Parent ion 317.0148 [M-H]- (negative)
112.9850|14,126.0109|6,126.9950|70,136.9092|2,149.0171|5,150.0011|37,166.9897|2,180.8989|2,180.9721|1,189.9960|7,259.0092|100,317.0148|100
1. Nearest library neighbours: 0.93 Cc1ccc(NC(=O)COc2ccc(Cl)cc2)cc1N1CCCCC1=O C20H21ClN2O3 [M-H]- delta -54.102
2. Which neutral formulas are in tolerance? C16H3F5N2 (+1.4 ppm), C14H13Cl2FO3 (-1.6 ppm), C8H8ClFN8OS (+2.0 ppm), C15H11ClN2O2S (-2.8 ppm), C16H6N4O2S (+2.9 ppm); 47 CHNOPSFCl formulas within 5 ppm
3. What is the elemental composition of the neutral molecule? C15H11ClN2O2S
4. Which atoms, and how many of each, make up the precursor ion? C15H10ClN2O2S-
5. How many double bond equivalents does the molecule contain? 11
6. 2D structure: O=C(COc1ccc(Cl)cc1)Nc1ccc2ncsc2c1
7. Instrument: Orbitrap ID-X
8. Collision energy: NCE 20%
